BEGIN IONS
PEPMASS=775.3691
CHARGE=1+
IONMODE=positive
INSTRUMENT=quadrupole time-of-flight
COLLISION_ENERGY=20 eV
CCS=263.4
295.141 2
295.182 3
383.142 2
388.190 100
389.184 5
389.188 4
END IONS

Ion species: [2M+H]+
Based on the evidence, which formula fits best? C21H21N7O
Write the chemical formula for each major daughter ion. 388.190 C21H22N7O+
Anyone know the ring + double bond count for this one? 15
